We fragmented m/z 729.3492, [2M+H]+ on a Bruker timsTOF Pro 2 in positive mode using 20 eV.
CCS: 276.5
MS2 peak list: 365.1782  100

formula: C21H21FN4O
rdbe: 13
